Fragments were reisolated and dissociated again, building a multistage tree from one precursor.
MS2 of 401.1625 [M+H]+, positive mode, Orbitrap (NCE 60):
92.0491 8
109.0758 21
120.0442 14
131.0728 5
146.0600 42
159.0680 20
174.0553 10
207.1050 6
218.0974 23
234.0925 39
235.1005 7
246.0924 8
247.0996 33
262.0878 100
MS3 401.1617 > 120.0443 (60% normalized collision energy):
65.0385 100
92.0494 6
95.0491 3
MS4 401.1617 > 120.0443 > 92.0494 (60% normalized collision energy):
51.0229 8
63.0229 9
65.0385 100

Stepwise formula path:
C23H21N4O3+ -(C16H15N3O2)-> C7H6NO+ -(CO)-> C6H6N+
FORMULA: C23H20N4O3
SMILES: c1c(C)ccnc1NC(c1ccccc1[N+](=O)[O-])c1ccc2ccc(C)nc2c1O
NAME: BoNT-IN-1
